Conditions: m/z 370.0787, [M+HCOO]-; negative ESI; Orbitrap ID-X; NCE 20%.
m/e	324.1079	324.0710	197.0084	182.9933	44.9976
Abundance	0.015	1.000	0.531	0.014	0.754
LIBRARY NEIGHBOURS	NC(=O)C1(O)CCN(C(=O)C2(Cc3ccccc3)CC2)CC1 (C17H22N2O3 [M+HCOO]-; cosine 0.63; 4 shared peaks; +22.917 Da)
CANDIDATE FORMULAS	C12H15ClF3N3O2 (0.0 ppm), C17H18Cl2FN (+1.4 ppm), C8H16FN7O2S2 (+4.3 ppm); 32 CHNOPSFCl formulas within 5 ppm
FORMULA	C12H15ClF3N3O2
SMILES	c1(C)c(Cl)c(C(F)(F)F)nn1CC(=O)NCC1CCCO1
NAME	2-[4-chloro-5-methyl-3-(trifluoromethyl)-1H-pyrazol-1-yl]-N-(tetrahydro-2-furanylmethyl)acetamide
